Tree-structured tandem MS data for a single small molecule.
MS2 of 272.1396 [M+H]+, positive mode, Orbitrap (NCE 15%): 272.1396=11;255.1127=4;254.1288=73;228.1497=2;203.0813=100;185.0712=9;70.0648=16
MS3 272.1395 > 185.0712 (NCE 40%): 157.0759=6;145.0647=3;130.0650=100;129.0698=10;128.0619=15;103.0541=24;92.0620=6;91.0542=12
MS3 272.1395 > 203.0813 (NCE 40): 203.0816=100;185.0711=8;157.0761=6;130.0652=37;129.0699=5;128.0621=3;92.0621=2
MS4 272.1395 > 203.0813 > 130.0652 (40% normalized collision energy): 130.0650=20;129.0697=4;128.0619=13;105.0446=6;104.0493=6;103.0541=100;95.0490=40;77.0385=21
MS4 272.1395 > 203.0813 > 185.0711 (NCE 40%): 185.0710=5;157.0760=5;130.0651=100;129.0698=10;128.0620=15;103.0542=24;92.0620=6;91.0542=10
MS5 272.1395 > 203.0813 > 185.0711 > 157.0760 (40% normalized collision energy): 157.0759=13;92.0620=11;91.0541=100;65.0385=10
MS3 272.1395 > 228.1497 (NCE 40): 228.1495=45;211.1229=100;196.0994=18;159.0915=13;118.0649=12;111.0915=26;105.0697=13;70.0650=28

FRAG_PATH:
C15H18N3O2+ -(C4H9NO)-> C11H9N2O+
C15H18N3O2+ -(CO2)-> C14H18N3+
formula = C15H17N3O2
smiles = Cc1ccc(-c2cc(C(=O)NC3(CO)CC3)[nH]n2)cc1
